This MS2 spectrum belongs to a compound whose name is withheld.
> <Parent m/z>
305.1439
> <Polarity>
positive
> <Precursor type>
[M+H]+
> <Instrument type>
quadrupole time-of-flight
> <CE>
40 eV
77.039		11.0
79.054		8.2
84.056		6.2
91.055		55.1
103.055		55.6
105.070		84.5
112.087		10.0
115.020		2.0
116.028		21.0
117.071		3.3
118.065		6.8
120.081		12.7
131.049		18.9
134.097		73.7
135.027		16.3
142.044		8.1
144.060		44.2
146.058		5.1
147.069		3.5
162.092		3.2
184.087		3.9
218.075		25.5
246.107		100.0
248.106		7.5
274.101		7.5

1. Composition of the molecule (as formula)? C15H20N4OS
2. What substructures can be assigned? amide; thioether; benzene ring
3. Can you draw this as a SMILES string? CCn1c(C)nnc1SC(Cc1ccccc1)C(=O)NC
